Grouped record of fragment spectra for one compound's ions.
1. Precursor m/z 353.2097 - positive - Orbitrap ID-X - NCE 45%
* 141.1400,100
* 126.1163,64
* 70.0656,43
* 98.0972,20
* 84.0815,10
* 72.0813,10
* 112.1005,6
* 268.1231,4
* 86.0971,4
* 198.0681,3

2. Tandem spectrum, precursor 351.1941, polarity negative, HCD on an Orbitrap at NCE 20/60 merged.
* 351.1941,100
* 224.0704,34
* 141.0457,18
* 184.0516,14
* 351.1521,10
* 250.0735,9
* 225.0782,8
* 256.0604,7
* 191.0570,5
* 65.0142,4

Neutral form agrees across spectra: 352.2024 from 353.2097 as [M+H]+; 352.2014 from 351.1941 as [M-H]-.
Question: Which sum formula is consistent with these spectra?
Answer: C19H24N6O
Question: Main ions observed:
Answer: from the [M-H]- precursor, 250.0735 C13H8N5O-; 225.0782 C12H9N4O-; 224.0704 C12H8N4O-
Question: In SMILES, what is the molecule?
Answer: CCN1CCN(Cc2nc3c(cnn3-c3ccccc3)c(=O)[nH]2)CC1C
